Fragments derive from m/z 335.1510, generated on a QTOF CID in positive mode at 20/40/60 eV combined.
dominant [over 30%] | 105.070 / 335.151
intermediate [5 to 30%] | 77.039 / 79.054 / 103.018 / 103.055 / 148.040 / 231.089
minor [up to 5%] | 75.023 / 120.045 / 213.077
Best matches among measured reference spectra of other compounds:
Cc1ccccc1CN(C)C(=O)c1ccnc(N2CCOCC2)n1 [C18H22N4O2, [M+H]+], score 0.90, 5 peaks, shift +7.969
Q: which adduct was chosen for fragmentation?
[M+H]+
Elemental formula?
C19H18N4O2
Give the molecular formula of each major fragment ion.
231.089 C11H11N4O2+, 213.077 C11H9N4O+, 148.040 C8H6NO2+, 105.070 C8H9+, 103.055 C8H7+, 103.018 C7H3O+, 79.054 C6H7+, 77.039 C6H5+
Which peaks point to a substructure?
77.039 = phenyl
Elucidated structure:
NC(=O)c1ccc(C(=O)Nc2ccnn2CCc2ccccc2)cc1
